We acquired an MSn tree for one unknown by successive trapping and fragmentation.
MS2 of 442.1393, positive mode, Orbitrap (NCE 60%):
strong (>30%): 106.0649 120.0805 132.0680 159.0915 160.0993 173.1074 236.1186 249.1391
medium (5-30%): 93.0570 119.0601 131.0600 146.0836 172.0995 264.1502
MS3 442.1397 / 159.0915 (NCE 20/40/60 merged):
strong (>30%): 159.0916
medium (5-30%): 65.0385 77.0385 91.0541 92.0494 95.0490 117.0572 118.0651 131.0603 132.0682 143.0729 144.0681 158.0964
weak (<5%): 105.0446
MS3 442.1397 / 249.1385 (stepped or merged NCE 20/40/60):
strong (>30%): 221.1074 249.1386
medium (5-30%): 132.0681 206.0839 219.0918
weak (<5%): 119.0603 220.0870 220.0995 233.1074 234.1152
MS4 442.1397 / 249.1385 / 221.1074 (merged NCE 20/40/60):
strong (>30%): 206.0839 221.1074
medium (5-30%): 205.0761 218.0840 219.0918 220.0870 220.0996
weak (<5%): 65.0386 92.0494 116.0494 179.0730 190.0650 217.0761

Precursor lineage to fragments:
C23H22F2N3O2S+, minus C13H11F2NO2S gives C10H11N2+
C23H22F2N3O2S+, minus C6H5F2NO2S gives C17H17N2+, minus C2H4 gives C15H13N2+
- Precursor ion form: [M+H]+
- Which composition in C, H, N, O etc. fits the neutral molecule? C23H21F2N3O2S
- Write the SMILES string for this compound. CCn1c(CCc2ccccc2NS(=O)(=O)c2cc(F)ccc2F)nc2ccccc21
- Record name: N-{2-[2-(1-ETHYL-1H-1,3-BENZODIAZOL-2-YL)ETHYL]PHENYL}-2,5-DIFLUOROBENZENE-1-SULFONAMIDE
